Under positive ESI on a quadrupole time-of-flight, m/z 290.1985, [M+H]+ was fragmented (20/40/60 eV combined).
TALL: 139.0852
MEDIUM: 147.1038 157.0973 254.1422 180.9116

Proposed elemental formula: C15H23N5O. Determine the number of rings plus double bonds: 7. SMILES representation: CC(C)n1cc(C2CN(Cc3cc[nH]n3)CC2CO)cn1.
